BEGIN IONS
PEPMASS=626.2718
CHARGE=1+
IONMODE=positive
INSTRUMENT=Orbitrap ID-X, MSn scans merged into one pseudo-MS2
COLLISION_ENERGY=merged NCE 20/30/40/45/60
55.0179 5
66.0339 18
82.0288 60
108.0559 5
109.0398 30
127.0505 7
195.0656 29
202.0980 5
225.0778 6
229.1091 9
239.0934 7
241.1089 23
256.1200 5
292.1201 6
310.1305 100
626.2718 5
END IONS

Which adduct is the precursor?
[M+H]+
What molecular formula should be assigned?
C33H35N7O6
Proposed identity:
CHMFL-BMX-078
Structure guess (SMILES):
C=CC(=O)Nc1cc(Nc2ncc(C(=O)Nc3cc(NC(=O)c4cc(OC)c(OC)c(OC)c4)ccc3C)c(NC)n2)ccc1C
